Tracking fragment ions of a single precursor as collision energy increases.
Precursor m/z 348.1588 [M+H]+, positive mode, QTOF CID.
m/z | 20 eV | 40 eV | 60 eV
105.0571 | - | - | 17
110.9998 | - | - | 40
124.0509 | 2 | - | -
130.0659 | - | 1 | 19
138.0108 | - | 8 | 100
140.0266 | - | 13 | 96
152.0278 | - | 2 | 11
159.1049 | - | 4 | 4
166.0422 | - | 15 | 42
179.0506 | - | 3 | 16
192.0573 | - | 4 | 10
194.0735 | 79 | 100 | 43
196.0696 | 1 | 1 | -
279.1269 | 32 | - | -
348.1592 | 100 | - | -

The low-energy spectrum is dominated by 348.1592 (C17H23ClN5O+), the high-energy spectrum by 138.0108 (C7H5ClN+).
Formula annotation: C17H22ClN5O. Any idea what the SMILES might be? CN(C(=O)CCn1cncn1)C1CCN(c2ccc(Cl)cc2)CC1.
